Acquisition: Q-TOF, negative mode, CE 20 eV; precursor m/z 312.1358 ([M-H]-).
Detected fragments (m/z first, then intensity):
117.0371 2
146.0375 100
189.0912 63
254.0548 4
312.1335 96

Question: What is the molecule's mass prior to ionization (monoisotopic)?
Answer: 313.1426
Question: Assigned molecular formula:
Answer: C17H19N3O3
Question: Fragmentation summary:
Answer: 254.0548 C13H8N3O3-, 189.0912 C12H13O2-, 146.0375 C7H4N3O-
Question: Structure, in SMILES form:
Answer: CCCOc1ccc2c(c1)OCC(C(=O)Nc1cnn(C)c1)=C2
Question: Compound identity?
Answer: N-(1-methyl-1H-pyrazol-4-yl)-7-propoxy-2H-chromene-3-carboxamide
